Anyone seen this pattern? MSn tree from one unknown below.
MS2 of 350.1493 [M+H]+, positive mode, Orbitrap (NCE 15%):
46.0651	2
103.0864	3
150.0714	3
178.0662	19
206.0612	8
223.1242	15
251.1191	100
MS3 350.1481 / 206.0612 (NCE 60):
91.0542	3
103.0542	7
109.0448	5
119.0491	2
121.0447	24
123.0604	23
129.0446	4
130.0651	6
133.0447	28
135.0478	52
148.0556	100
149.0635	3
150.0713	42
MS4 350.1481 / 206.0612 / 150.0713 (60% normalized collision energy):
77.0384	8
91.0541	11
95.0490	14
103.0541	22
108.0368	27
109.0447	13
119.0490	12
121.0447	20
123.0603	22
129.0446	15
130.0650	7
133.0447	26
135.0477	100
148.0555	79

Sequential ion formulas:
C15H20F4N3O2+, minus C4H11F3N2 gives C11H9FNO2+, minus C2O2 gives C9H9FN+
Provide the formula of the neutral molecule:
C15H19F4N3O2
Proposed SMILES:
c1(C(NCC(F)(F)F)C(=O)NCC(=O)NCC)ccc(F)cc1C
